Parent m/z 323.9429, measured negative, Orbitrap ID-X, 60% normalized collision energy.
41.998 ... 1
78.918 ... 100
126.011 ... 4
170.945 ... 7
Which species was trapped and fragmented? [M-H]-. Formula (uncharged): C13H9BrClNO2. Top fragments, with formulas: 170.945 C6H4BrO-, 126.011 C6H5ClN-, 78.918 Br-. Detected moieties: amide; phenol; benzene ring; aryl chloride; aryl bromide. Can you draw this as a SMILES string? O=C(Nc1ccc(Cl)cc1)c1cc(Br)ccc1O. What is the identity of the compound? 5-Bromo-4'-chlorosalicylanilide.
